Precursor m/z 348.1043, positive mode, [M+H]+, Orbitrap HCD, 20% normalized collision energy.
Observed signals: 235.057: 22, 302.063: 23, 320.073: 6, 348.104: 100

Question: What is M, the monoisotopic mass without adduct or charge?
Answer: 347.0969
Question: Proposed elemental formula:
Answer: C18H15F2NO4
Question: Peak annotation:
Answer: 320.073 C16H12F2NO4+, 302.063 C16H10F2NO3+, 235.057 C13H9F2O2+
Question: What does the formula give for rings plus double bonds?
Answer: 11
Question: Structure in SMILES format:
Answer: CCOC(=O)C1=C(N)Oc2cc(O)ccc2C1c1ccc(F)cc1F
